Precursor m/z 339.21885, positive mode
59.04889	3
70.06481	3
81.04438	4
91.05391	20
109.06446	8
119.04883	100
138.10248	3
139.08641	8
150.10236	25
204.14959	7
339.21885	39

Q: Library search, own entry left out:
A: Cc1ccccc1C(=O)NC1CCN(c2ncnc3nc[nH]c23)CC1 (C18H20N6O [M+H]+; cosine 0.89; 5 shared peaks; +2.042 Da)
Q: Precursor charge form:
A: [M+H]+
Q: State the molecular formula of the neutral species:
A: C20H26N4O
Q: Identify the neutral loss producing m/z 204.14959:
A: C8H9NO
Q: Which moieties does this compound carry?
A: amide; benzene ring; piperidine; pyrimidine
Q: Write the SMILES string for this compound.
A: Cc1ccccc1C(=O)NC1CCN(c2ccnc(C(C)C)n2)CC1
Q: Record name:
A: 2-methyl-N-{1-[2-(propan-2-yl)pyrimidin-4-yl]piperidin-4-yl}benzamide
Q: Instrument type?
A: Orbitrap ID-X
Q: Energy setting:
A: NCE 20/45/60 merged
